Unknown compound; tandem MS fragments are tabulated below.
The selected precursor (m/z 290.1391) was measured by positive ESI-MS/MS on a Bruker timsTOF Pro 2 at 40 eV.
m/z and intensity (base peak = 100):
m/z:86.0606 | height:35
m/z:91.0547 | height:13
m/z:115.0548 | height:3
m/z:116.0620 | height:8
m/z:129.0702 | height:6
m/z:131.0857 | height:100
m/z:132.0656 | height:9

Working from [M+H]+: M = 290.1391 - 1.0073 = 289.1318 Da.
10 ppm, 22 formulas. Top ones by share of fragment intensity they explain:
C16H19NO4 +1.4 ppm, 100%
C10H20N5O3P +5.0 ppm, 95%
C9H16FN7O3 +6.8 ppm, 98%
C14H16FN5O -7.1 ppm, 95%
Formula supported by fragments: C16H19NO4, +1.4 ppm, RDBE 8.
Proposed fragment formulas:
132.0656 C5H10NO3+, loss of C11H10O
131.0857 C10H11+, loss of C6H9NO4
129.0702 C10H9+, loss of C6H11NO4
116.0620 C9H8+, loss of C7H12NO4
115.0548 C9H7+, loss of C7H13NO4
91.0547 C7H7+, loss of C9H13NO4; benzyl/tropylium
86.0606 C4H8NO+, loss of C12H12O3
Fragment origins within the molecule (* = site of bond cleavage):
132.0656 *N1CCOCC1C(=O)O
131.0857 *Cc1ccc2c(c1)CCC2
129.0702 *Cc1ccc2c(c1)CCC2
116.0620 *c1ccc2c(c1)CCC2
Everything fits O=C(Cc1ccc2c(c1)CCC2)N1CCOCC1C(=O)O, a C16H19NO4 molecule.
Caveat: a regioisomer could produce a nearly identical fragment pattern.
